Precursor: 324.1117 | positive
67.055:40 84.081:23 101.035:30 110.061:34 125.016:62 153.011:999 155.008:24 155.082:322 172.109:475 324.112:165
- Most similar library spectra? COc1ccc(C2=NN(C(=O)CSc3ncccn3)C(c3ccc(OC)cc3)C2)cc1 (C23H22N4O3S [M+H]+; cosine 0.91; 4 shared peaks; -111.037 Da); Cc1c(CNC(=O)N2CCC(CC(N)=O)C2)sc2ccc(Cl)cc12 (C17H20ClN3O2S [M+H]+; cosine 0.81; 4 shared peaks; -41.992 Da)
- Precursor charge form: [M+H]+
- neutral_monoisotopic_mass: 323.1037
- Possible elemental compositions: C16H13F4N3 (-0.4 ppm), C8H17F4N5O2S (+1.6 ppm), C15H18ClN3O3 (+2.3 ppm), C9H20ClF2N3O5 (-4.7 ppm), C10H15F6N3O2 (-7.5 ppm); 56 CHNOPSFCl formulas within 10 ppm
- Formula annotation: C15H18ClN3O3
- Fragmentation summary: 172.109 C7H14N3O2+; 155.082 C7H11N2O2+; 153.011 C8H6ClO+; 125.016 C7H6Cl+; 67.055 C5H7+
- Detected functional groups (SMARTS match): amide, primary amine, benzene ring, aryl chloride
- Top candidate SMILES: NC1CC(CNC(=O)C(=O)NC2COc3ccc(Cl)cc32)C1
- Instrument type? Bruker timsTOF Pro 2
- Collision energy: 20 eV
- CCS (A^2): 177.0
